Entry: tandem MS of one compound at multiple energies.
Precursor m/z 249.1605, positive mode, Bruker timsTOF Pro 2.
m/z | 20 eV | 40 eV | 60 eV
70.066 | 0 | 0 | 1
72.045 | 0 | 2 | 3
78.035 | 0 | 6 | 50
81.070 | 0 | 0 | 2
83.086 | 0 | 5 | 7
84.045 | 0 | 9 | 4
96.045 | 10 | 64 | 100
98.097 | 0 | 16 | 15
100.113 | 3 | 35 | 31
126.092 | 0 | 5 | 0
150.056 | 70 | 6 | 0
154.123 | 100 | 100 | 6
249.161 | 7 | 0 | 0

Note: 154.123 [C9H16NO+] is the top peak at low CE, replaced by 96.045 [C5H6NO+] once the energy is high.
ADDUCT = [M+H]+
FRAGMENTS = 154.123 C9H16NO+; 150.056 C8H8NO2+; 100.113 C6H14N+; 98.097 C6H12N+; 96.045 C5H6NO+; 78.035 C5H4N+
FORMULA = C14H20N2O2
SMILES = CC1CCCCN1C(=O)CCn1ccccc1=O
